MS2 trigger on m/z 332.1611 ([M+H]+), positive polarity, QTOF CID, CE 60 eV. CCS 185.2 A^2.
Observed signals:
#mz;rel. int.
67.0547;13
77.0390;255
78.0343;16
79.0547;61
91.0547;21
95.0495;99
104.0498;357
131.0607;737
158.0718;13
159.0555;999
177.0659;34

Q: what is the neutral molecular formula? C17H21N3O4. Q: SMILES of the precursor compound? Cc1ccn2cc(C(=O)NCC(C(=O)O)C3CCOCC3)nc2c1.
